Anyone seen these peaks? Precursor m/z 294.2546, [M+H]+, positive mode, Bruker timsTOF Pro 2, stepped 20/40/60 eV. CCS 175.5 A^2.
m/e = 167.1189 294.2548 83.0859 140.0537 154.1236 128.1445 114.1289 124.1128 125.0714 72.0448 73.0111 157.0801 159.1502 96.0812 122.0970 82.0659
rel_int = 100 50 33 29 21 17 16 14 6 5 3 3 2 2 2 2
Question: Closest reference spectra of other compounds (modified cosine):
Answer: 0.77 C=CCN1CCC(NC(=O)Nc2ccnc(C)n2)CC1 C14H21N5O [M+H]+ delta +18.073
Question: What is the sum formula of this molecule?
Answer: C17H31N3O
Question: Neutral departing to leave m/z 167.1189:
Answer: C8H17N
Question: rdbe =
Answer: 4
Question: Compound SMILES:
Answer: C=CCN1CCC(NC(=O)N(CC)C2CCCCC2)CC1
